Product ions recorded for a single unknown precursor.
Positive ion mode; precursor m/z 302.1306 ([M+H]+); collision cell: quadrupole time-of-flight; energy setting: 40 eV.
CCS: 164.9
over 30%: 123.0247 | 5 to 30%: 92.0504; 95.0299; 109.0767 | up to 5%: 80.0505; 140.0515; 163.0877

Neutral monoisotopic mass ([M+H]+): 302.1306 - 1.0073 = 301.1233 Da
Candidates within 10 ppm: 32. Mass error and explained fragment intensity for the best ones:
C9H16FN9S -0.1 ppm, 100%
C13H17F2N3O3 -1.6 ppm, 100%
C16H16FN3O2 +2.2 ppm, 100%
Candidates C16H16FN3O2 and C9H16FN9S explain the spectrum equally; C16H16FN3O2 is correct (+2.2 ppm, RDBE 10).
Consistent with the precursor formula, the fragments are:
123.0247 C7H4FO+, loss of C9H13N3O
95.0299 C6H4F+, loss of C10H13N3O2
Suggested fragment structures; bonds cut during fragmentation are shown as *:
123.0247 *C(=O)c1ccc(F)cc1
95.0299 *c1ccc(F)cc1
So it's O=C(CCNC(=O)c1ccc(F)cc1)NCc1cccnc1, which fits C16H16FN3O2.
